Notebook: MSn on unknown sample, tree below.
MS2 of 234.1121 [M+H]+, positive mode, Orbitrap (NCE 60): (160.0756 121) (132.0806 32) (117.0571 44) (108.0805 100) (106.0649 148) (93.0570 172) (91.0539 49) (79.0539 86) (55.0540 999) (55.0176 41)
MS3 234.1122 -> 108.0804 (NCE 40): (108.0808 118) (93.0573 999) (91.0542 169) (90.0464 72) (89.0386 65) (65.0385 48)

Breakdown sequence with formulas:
C13H16NO3+ -(C6H6O3)-> C7H10N+
{"formula": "C13H15NO3", "smiles": "Cc1ccc(NC(=O)C2CCC2)cc1C(=O)O"}
